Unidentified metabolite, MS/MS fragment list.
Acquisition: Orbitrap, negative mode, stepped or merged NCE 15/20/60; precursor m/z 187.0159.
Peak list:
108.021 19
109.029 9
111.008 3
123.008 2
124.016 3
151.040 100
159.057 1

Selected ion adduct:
[M+Cl]-
Which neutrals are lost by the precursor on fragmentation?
ClH (hydrogen chloride) to 151.040
What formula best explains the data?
C8H8O3
Which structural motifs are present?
ketone, phenol, benzene ring
Inferred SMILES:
CC(=O)c1ccc(O)c(O)c1
Q: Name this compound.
3',4'-Dihydroxyacetophenone
Organisms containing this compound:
Picea obovata, Picea glauca
